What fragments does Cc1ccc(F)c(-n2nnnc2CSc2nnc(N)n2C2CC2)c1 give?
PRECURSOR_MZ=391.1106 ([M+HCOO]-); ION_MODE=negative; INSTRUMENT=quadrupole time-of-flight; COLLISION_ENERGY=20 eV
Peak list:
81.0454 41
149.0520 513
154.0313 114
167.0385 112
226.0842 159
302.0880 324
345.1060 1000 "C14H14FN8S-"
346.1026 32
347.1039 21
CCS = 176.2
